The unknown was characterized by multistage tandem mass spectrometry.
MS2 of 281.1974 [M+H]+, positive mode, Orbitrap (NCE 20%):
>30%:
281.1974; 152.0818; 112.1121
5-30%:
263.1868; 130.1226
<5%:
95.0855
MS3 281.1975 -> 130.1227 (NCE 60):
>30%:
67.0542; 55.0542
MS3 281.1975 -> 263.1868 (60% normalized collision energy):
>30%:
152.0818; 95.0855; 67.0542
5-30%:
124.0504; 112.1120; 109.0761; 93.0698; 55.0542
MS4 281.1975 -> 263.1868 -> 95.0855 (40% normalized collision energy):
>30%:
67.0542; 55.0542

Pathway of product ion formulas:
C14H25N4O2+ -(C7H9N3O)-> C7H16NO+
C14H25N4O2+ -(H2O)-> C14H23N4O+ -(C7H12N4O)-> C7H11+
formula	C14H24N4O2
smiles	CCc1nn(C)cc1NC(=O)NCC1(O)CCCCC1
